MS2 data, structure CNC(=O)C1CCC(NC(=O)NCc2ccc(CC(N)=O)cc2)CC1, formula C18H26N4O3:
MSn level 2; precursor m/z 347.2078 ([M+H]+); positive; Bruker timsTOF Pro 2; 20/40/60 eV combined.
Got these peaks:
83.086=0.17 C6H11+
105.071=0.74 C8H9+
126.092=0.28 C7H12NO+
140.108=0.46 C8H14NO+
148.076=1.00 C9H10NO+
157.134=0.20 C8H17N2O+
165.103=0.40 C9H13N2O+
183.113=0.52 C9H15N2O2+
